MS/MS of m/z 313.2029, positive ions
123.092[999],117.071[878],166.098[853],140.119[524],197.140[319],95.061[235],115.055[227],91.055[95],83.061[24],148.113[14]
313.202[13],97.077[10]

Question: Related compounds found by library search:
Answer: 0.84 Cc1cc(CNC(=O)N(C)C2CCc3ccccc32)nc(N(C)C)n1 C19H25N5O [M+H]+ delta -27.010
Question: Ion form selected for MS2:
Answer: [M+H]+
Question: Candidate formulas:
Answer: C18H24N4O (+2.0 ppm), C14H29FO6 (+2.6 ppm), C13H30FN2O3P (-7.0 ppm), C12H29ClN4O3 (+9.0 ppm); 20 CHNOPSFCl formulas within 10 ppm
Question: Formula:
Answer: C18H24N4O
Question: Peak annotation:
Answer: 197.140 C9H17N4O+, 166.098 C8H12N3O+, 140.119 C7H14N3+, 123.092 C7H11N2+, 117.071 C9H9+, 115.055 C9H7+, 95.061 C5H7N2+, 91.055 C7H7+
Question: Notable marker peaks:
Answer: 91.055 = benzyl/tropylium
Question: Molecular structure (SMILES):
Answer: Cc1cc(CC(C)NC(=O)N(C)C2CCc3ccccc32)n[nH]1
Question: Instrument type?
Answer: Bruker timsTOF Pro 2
Question: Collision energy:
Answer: 20/40/60 eV combined
Question: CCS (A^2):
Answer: 175.2
